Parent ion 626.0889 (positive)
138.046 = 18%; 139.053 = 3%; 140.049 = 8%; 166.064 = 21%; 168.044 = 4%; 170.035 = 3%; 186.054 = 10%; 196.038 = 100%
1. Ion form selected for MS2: [M+H]+
2. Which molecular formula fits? C26H17ClF9N3O3
3. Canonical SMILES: O=C(CNC(=O)c1ccc(C2=NOC(c3cc(Cl)cc(C(F)(F)F)c3)(C(F)(F)F)C2)c2ccccc12)NCC(F)(F)F
4. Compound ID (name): Afoxolaner
5. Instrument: Orbitrap ID-X
6. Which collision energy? NCE 60%
